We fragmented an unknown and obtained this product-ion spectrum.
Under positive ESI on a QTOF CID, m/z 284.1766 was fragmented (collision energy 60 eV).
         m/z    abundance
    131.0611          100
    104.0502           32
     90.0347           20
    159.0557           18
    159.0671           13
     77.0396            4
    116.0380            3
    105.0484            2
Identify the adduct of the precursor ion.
[M+H]+
Which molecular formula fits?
C17H21N3O
Any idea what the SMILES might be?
O=C(NCC1(C2CC2)CCC1)c1cccc2[nH]c(C)nc12
